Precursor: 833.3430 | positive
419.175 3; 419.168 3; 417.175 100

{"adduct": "[2M+H]+", "formula": "C24H24N4OS", "precursor_ion": "C48H49N8O2S2+", "instrument": "Bruker timsTOF Pro 2", "collision_energy": "40 eV", "ccs": "278.6"}
